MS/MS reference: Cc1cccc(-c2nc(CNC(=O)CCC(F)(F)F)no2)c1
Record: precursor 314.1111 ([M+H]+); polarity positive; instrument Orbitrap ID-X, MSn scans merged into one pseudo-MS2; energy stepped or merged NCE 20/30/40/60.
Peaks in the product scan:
65.038 70
77.019 12 C3H3F2+
91.054 100 C7H7+
109.065 31
119.049 72
119.060 11 C7H7N2+
125.021 5 C4H4F3O+
143.073 4
190.097 33 C10H12N3O+
191.081 9
296.101 4 C14H13F3N3O+
314.111 14 C14H15F3N3O2+
